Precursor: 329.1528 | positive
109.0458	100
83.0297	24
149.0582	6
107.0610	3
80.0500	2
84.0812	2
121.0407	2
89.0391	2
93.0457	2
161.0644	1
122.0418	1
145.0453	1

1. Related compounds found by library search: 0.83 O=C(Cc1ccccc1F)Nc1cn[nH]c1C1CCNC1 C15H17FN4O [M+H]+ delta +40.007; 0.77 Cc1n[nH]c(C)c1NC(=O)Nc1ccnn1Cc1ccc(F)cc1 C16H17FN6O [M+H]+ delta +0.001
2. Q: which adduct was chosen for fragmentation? [M+H]+
3. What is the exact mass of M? 328.1448
4. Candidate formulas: C16H17FN6O (+2.2 ppm), C13H21FN6OS (-8.0 ppm), C14H27Cl2FN2O (-8.9 ppm), C10H22ClFN6O3 (+8.9 ppm); 50 CHNOPSFCl formulas within 10 ppm
5. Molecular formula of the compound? C16H17FN6O
6. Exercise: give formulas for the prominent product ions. 109.0458 C7H6F+
7. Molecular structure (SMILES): Fc1cccc(CN(CC2CCCO2)c2ccc3nnnn3n2)c1
8. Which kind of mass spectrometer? Bruker timsTOF Pro 2
9. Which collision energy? 60 eV
10. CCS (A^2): 179.6
